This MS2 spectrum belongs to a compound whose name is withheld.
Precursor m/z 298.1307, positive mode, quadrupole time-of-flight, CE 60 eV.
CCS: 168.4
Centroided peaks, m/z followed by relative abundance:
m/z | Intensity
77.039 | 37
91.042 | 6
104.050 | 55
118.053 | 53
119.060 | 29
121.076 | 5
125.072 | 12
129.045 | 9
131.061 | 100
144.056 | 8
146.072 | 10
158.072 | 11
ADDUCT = [M+H]+
FORMULA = C15H15N5O2
SMILES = CN1CCC(c2nc(Cn3cnc4ccccc43)no2)C1=O
